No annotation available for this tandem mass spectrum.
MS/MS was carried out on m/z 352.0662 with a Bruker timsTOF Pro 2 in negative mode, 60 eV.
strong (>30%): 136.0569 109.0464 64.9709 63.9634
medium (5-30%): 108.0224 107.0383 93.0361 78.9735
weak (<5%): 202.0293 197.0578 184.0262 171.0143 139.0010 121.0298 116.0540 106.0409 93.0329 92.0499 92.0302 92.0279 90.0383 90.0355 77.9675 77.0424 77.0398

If [M-H]- is correct, the neutral compound is 352.0662 + 1.0073 = 353.0735 Da.
formula_candidates=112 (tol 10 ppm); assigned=C16H16FNO5S; error=+0.4 ppm; rdbe=9
Diagnostic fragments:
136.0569 C8H7FN-, loss of C8H8O5S
109.0464 C7H6F-, loss of C9H9NO5S
78.9735 HNO2S-, loss of C16H14FO3
64.9709 HO2S-, loss of C16H14FNO3
63.9634 O2S-, loss of C16H15FNO3
Correct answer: COc1ccc(C(=O)O)cc1S(=O)(=O)NCCc1ccc(F)cc1 with formula C16H16FNO5S
